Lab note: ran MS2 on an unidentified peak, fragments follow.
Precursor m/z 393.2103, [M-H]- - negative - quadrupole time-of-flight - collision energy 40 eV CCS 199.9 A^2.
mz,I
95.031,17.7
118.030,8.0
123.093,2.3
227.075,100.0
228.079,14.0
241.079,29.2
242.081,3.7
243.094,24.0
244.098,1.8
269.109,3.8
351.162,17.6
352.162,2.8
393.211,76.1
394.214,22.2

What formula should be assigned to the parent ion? C23H26FN4O-
Top-ranked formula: C23H27FN4O
Calculate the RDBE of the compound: 12
Structure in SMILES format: Cc1c(C(C)NCc2ccc(NC(=O)c3ccc(F)cc3)cc2)cnn1C(C)C
